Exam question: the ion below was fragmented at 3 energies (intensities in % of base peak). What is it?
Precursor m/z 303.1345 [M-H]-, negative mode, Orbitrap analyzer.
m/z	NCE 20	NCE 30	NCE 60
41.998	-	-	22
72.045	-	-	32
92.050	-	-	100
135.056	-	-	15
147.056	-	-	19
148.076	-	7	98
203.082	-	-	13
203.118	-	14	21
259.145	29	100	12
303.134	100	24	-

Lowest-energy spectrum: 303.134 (C16H19N2O4-) on top. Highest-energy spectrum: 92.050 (C6H6N-) on top.
Top-ranked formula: C16H20N2O4
What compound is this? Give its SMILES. CCC(=O)Nc1cccc(C(=O)N2CCCC(C(=O)O)C2)c1
Q: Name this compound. 1-[3-(propionylamino)benzoyl]piperidine-3-carboxylic acid
